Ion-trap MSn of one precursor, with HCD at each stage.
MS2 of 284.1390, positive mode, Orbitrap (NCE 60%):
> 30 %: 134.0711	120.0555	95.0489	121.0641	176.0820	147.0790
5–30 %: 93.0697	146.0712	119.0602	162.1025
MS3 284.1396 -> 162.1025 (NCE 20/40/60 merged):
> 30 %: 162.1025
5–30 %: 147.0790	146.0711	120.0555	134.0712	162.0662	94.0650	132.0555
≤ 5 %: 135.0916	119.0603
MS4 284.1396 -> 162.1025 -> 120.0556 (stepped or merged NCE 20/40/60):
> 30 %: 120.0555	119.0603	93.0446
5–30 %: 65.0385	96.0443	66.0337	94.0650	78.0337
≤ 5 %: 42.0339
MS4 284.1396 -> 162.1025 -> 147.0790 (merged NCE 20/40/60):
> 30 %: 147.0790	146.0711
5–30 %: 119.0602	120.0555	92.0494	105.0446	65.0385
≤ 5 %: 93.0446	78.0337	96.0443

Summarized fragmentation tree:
C16H18N3O2+ -(C7H6O2)-> C9H12N3+ -(C3H6)-> C6H6N3+
C16H18N3O2+ -(C7H6O2)-> C9H12N3+ -(CH3)-> C8H9N3+
1. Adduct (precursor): [M+H]+
2. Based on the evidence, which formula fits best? C16H17N3O2
3. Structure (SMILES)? CC(Oc1ccccc1)C(=O)Nc1nccnc1C1CC1
